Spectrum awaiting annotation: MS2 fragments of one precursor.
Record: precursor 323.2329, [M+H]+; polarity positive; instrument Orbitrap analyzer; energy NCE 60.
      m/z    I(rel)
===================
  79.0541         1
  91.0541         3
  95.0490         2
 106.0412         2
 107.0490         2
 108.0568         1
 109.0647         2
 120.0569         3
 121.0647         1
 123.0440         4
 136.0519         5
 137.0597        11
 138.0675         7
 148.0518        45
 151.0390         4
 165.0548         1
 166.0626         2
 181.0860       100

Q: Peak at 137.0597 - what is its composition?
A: C8H9O2+
Q: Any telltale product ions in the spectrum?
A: 91.0541 = benzyl/tropylium
Q: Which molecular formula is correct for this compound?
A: C18H30N2O3
Q: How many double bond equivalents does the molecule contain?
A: 5
Q: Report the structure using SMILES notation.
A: CCC(C)N1CCN(Cc2cc(OC)c(OC)c(OC)c2)CC1
